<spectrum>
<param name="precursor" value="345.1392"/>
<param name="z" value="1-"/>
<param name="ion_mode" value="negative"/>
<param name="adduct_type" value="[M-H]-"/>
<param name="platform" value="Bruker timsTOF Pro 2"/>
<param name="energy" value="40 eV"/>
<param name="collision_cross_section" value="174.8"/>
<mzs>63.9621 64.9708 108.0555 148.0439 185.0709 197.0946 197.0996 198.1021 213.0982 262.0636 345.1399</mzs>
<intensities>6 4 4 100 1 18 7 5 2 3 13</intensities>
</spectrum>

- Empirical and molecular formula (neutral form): C17H22N4O2S
- Which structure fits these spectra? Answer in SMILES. Cc1nccc(NCc2cccc(S(=O)(=O)N3CCCCC3)c2)n1
- Molecule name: 2-methyl-N-{[3-(piperidine-1-sulfonyl)phenyl]methyl}pyrimidin-4-amine
